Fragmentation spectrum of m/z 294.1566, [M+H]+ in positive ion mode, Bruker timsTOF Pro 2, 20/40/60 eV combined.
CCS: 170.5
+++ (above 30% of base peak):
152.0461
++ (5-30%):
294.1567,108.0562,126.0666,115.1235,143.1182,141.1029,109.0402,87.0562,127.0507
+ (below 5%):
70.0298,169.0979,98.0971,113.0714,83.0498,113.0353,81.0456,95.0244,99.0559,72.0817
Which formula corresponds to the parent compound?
C13H19N5O3
Structure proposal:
COc1nccc(NC(=O)N2CCNC(=O)C2C(C)C)n1
